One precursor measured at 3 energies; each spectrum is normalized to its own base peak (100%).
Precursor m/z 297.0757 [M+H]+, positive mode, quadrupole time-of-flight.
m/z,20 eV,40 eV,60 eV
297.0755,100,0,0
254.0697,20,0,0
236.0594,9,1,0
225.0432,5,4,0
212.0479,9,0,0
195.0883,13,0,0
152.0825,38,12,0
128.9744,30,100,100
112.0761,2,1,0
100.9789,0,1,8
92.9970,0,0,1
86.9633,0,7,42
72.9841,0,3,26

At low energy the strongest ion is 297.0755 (C12H14ClN4O3+), but at high energy 128.9744 (C5H2ClO2+) outgrows it.
Question: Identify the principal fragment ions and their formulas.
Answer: 254.0697 C11H13ClN3O2+, 195.0883 C8H11N4O2+, 152.0825 C7H10N3O+, 128.9744 C5H2ClO2+, 72.9841 C3H2Cl+
Question: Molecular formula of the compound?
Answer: C12H13ClN4O3
Question: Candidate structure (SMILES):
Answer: Nc1nnc(C2CCCN(C(=O)c3ccoc3Cl)C2)o1
